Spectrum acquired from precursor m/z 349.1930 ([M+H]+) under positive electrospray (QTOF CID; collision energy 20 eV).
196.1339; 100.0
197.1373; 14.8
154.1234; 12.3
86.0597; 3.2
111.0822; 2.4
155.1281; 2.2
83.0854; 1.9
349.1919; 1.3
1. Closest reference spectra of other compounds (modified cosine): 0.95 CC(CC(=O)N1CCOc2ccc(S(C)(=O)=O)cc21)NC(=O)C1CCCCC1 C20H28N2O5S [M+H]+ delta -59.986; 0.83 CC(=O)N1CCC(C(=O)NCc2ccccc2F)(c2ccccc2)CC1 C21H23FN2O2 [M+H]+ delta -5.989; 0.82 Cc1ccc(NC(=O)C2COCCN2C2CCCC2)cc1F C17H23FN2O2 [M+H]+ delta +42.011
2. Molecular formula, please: C19H25FN2O3
3. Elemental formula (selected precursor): C19H26FN2O3+
4. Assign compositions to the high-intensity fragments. 154.1234 C9H16NO+; 86.0597 C4H8NO+
5. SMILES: CC(CC(=O)N1CCOc2ccc(F)cc21)NC(=O)C1CCCCC1
